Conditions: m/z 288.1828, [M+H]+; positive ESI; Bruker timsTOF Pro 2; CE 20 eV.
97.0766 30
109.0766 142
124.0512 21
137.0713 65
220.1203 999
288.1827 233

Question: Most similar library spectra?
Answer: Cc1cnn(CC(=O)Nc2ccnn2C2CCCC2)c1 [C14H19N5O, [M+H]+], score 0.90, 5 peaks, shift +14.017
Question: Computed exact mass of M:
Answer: 287.1746
Question: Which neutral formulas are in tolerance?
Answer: C12H22FN5O2 (-0.8 ppm), C13H26N3O2P (-2.6 ppm), C15H21N5O (+3.2 ppm); 10 CHNOPSFCl formulas within 10 ppm
Question: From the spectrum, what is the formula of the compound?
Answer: C15H21N5O
Question: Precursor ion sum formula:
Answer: C15H22N5O+
Question: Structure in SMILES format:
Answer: Cc1cc(C)n(CC(=O)Nc2ccnn2C2CCCC2)n1
Question: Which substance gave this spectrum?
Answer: N-(1-cyclopentyl-1H-pyrazol-5-yl)-2-(3,5-dimethyl-1H-pyrazol-1-yl)acetamide
